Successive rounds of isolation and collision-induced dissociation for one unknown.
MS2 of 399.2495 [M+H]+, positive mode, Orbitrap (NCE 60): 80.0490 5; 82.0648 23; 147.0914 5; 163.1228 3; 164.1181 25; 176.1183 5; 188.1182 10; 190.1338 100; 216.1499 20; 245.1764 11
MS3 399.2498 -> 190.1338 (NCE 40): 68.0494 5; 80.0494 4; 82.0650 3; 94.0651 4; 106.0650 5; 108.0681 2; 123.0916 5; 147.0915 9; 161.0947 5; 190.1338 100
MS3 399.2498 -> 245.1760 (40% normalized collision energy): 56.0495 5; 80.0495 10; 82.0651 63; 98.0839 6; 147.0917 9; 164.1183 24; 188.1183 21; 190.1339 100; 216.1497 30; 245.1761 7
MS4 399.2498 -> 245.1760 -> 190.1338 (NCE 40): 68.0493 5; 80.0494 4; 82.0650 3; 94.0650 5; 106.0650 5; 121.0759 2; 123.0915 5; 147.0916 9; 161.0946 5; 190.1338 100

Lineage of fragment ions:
C21H31N6O2+ -(C10H15N3O2)-> C11H16N3+
C21H31N6O2+ -(C7H10N2O2)-> C14H21N4+ -(C3H5N)-> C11H16N3+
Question: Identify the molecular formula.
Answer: C21H30N6O2
Question: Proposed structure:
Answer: Cc1nc(C2CC2)nc(N2CCN(Cc3nnc(C4CCOCC4)o3)CC2)c1C
Question: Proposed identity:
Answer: 2-cyclopropyl-4,5-dimethyl-6-(4-{[5-(oxan-4-yl)-1,3,4-oxadiazol-2-yl]methyl}piperazin-1-yl)pyrimidine
